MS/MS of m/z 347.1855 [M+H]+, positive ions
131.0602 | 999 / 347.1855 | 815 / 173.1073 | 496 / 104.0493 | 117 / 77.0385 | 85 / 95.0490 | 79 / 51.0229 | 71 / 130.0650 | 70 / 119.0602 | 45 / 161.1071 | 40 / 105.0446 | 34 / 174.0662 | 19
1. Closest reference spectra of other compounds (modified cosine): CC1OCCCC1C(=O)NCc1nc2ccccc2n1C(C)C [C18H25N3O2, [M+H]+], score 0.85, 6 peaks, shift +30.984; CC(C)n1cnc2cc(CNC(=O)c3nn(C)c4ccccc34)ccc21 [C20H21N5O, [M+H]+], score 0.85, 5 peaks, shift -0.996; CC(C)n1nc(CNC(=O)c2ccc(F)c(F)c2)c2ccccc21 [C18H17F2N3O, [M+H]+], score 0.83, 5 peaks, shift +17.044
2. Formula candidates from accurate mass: C11H28FN4O5P (+0.3 ppm), C15H29F3O3S (-2.1 ppm), C21H22N4O (-3.3 ppm), C13H24ClFN8 (-4.1 ppm), C15H26F4O4 (+4.3 ppm); 23 CHNOPSFCl formulas within 5 ppm
3. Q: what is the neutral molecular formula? C21H22N4O
4. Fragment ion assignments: 173.1073 C11H13N2+, 131.0602 C8H7N2+, 77.0385 C6H5+
5. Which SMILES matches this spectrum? CC(C)n1cnc2cc(CNC(=O)Cc3c[nH]c4ccccc34)ccc21
6. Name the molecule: 2-(1H-INDOL-3-YL)-N-{[1-(PROPAN-2-YL)-1H-1,3-BENZODIAZOL-5-YL]METHYL}ACETAMIDE
7. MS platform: Orbitrap ID-X, MSn scans merged into one pseudo-MS2
8. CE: stepped or merged NCE 20/40/45/60
